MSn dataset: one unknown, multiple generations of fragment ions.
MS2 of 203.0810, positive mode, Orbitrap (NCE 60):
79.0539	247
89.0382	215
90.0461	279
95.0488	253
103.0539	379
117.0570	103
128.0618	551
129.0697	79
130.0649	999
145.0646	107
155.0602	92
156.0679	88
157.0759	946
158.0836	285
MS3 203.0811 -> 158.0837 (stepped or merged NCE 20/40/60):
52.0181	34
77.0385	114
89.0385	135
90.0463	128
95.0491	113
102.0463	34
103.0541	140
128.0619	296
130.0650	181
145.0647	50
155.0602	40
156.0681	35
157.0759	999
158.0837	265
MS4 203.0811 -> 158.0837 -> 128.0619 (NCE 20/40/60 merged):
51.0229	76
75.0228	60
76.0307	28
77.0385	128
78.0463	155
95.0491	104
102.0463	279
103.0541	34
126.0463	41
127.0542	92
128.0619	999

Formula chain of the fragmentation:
C11H11N2O2+ -(CHO2)-> C10H10N2+ -(H2N2)-> C10H8+
- Adduct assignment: [M+H]+
- Formula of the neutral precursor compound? C11H10N2O2
- Which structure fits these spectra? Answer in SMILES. O=C(O)Cc1ccc(-n2cccn2)cc1
